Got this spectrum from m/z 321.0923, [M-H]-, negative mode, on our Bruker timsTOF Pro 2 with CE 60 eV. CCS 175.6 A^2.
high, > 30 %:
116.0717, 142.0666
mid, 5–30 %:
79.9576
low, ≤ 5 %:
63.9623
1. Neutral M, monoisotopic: 322.0987
2. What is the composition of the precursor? C15H17N2O4S-
3. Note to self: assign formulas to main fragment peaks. 142.0666 C10H8N-, 116.0717 C5H10NO2-, 79.9576 O3S-
4. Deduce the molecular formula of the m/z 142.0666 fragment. C10H8N-
5. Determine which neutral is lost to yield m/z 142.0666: C5H9NO4S
6. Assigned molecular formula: C15H18N2O4S
7. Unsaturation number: 8
8. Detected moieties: carboxylic acid, sulfonamide, benzene ring, pyridine
9. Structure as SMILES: CCCN(CC(=O)O)S(=O)(=O)Cc1cccc2cccnc12
